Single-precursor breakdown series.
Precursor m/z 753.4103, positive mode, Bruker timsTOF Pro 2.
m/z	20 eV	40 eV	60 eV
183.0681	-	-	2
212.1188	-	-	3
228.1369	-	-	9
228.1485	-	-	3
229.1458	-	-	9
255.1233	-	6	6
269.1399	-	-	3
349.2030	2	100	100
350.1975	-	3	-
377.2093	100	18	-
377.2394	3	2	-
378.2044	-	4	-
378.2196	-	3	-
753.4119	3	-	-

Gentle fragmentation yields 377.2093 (C21H25N6O+) as the main ion, while stronger fragmentation makes 349.2030 (C21H25N4O+) the main ion.
Question: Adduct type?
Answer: [2M+H]+
Question: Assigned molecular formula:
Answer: C21H24N6O
Question: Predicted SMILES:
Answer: C#CCCC1(CCC(=O)Nc2cccc(-c3nnc4n3CCCCC4)c2)N=N1
